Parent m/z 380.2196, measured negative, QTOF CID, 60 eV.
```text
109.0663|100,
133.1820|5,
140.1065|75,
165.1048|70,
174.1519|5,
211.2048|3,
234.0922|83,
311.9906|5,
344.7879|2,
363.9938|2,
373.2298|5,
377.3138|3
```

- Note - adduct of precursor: [M+HCOO]-
- Calc. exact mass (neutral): 335.2209
- What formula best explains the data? C18H29N3O3
- Elemental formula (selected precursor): C19H30N3O5-
- Label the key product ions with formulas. 165.1048 C9H13N2O-; 109.0663 C7H9O-
- RDBE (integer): 6
- What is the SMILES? C(O)(CNC(=O)c1cn(C)nc1C1CCOCC1)C1CCCCC1
